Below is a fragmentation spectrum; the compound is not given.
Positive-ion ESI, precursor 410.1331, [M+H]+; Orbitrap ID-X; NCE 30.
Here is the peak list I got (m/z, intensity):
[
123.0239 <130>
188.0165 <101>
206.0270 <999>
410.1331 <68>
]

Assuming [M+H]+, what neutral mass results? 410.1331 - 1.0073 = 409.1258 Da.
87 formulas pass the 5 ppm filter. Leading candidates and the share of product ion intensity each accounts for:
C14H16FN9O5 0.0 ppm, 100%
C22H20FN3O2S -0.5 ppm, 100%
C16H19F4N3O5 -0.6 ppm, 100%
C15H20N7O5P -1.3 ppm, 100%
Fragments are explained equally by C22H20FN3O2S and C14H16FN9O5; identified formula C22H20FN3O2S (-0.5 ppm, RDBE 14).
Key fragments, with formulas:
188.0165 C10H6NOS+, loss of C12H15FN2O
123.0239 C7H4FO+, loss of C15H17N3OS
Pretty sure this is 1-(3-fluorobenzoyl)-4-(5-phenyl-1,3-thiazole-4-carbonyl)-1,4-diazepane, C22H20FN3O2S, SMILES c1(-c2scnc2C(=O)N2CCCN(C(=O)c3cccc(F)c3)CC2)ccccc1.
